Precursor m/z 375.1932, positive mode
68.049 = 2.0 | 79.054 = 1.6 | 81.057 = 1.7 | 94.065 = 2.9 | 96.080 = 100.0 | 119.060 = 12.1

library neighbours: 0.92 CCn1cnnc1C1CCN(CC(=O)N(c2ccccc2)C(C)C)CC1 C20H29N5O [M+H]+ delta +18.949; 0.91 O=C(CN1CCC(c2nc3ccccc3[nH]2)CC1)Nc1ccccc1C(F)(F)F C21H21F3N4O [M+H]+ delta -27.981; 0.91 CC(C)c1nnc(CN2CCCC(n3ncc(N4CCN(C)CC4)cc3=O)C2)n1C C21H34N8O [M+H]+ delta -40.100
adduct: [M+H]+
candidate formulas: C15H27ClF4N4 (-0.3 ppm), C16H33F2O3PS (+0.8 ppm), C21H22N6O (+1.1 ppm), C26H24F2 (+3.5 ppm), C20H27ClN4O (-3.8 ppm); 40 CHNOPSFCl formulas within 5 ppm
formula: C21H22N6O
smiles: CN1CCC(NC(=O)Nc2ccc(C#N)cc2)CC1c1nc2ccccc2[nH]1
name: Glasdegib
instrument: Orbitrap ID-X
collision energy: NCE 60
